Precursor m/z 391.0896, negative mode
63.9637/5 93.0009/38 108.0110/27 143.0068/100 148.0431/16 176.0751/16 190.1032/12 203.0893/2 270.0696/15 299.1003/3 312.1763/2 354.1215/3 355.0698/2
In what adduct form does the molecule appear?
[M-H]-
Formulas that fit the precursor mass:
C16H16N4O8 (+0.2 ppm), C16H22ClFN2O4S (-1.0 ppm), C23H12F4N2 (+8.2 ppm); 189 CHNOPSFCl formulas within 10 ppm
Which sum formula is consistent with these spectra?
C16H22ClFN2O4S
Peak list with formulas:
176.0751 C7H14NO2S-, 143.0068 C7H5ClF-, 93.0009 C2H5O2S-
Write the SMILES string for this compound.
CCS(=O)(=O)N1CCC(N(CC(=O)O)Cc2ccc(F)cc2Cl)CC1
Instrument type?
Bruker timsTOF Pro 2
Energy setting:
40 eV
Collision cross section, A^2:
197.5
